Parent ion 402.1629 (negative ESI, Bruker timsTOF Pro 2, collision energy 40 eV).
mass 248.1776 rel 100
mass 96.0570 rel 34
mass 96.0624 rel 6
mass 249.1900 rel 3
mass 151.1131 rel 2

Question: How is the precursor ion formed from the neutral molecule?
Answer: [M+Cl]-
Question: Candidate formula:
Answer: C18H29N3O3S
Question: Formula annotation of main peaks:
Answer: 248.1776 C14H22N3O-; 96.0570 C4H6N3-
Question: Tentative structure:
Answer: Cc1cc(NC(=O)CCCC2CCCCC2)n(C2CCS(=O)(=O)C2)n1
Question: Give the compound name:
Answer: 4-cyclohexyl-N-[1-(1,1-dioxo-1lambda6-thiolan-3-yl)-3-methyl-1H-pyrazol-5-yl]butanamide
